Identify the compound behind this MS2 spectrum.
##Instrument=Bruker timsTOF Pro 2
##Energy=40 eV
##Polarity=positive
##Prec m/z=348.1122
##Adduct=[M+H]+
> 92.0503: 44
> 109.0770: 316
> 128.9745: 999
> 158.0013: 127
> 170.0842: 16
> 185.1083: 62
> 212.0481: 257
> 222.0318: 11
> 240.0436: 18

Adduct [M+H]+ -> M = 348.1122 - 1.0073 = 347.1049 Da
Taking C17H18ClN3O3 from the 81 candidates at 10 ppm (+3.6 ppm error, RDBE 10).
The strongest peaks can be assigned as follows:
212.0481 C10H11ClNO2+, loss of C7H8N2O
158.0013 C6H5ClNO2+, loss of C11H14N2O
128.9745 C5H2ClO2+, loss of C12H17N3O
109.0770 C6H9N2+, loss of C11H10ClNO3
92.0503 C6H6N+, loss of C11H13ClN2O3
Everything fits Cc1ccc(NC(=O)C2CCN(C(=O)c3ccc(Cl)o3)CC2)nc1, a C17H18ClN3O3 molecule.
